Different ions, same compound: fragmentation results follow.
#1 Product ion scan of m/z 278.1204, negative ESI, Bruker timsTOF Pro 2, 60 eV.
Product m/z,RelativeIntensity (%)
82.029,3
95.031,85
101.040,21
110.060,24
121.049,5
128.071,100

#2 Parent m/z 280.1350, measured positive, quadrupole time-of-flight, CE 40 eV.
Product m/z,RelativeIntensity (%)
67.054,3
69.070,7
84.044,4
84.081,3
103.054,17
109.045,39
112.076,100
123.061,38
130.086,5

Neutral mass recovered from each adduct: 279.1277 from 278.1204 as [M-H]-, 279.1277 from 280.1350 as [M+H]+.
Based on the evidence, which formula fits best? C15H18FNO3
Annotated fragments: from the [M-H]- precursor, 128.071 C6H10NO2-; 110.060 C6H8NO-; 101.040 C8H5-; 95.031 C6H4F-
Output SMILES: O=C(CCc1ccc(F)cc1)NC1CCC(C(=O)O)C1
